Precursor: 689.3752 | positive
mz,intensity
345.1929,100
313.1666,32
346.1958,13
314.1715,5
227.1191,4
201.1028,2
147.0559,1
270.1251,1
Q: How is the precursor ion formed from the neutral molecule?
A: [2M+H]+
Q: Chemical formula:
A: C18H24N4O3
Q: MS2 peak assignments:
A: 345.1929 C18H25N4O3+; 313.1666 C17H21N4O2+; 227.1191 C14H15N2O+
Q: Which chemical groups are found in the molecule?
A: methoxy, tertiary amine, nitrile, urea, benzene ring, piperidine
Q: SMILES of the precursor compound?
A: COCCN1C(=O)NC2CN(CCOc3ccccc3C#N)CCC21
Q: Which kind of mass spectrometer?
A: Bruker timsTOF Pro 2
Q: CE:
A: stepped 20/40/60 eV
Q: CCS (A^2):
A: 254.8
